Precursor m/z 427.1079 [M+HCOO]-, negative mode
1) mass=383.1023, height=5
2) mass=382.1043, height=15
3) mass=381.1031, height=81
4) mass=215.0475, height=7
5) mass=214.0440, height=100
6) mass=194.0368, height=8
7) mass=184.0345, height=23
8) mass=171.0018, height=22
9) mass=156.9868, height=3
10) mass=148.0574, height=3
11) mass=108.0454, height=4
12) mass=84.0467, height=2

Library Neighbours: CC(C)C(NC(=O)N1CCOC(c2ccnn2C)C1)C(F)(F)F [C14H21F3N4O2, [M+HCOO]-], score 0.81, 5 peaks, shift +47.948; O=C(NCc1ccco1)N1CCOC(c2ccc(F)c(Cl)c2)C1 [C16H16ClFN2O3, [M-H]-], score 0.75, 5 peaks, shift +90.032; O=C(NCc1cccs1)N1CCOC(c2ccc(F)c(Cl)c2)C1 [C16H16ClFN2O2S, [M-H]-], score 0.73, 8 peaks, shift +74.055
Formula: C18H20ClFN2O4
Smiles: COCC(NC(=O)N1CCOC(c2ccc(F)c(Cl)c2)C1)c1ccco1
Instrument: Bruker timsTOF Pro 2
Collision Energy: stepped 20/40/60 eV
Ccs: 198.6
